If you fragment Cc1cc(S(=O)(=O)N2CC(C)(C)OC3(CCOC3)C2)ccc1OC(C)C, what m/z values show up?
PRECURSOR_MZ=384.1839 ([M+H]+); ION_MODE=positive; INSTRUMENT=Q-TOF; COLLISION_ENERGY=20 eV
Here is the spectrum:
**> 30 %** 171.1257, 197.0634, 213.0583, 384.1846
**5–30 %** 83.0498, 84.0814, 85.0654, 154.1229, 155.0166, 170.1181, 171.0115, 296.1318, 298.1476, 314.1424, 366.1739
**≤ 5 %** 82.0655, 100.0763, 153.1149, 163.1125, 284.1315
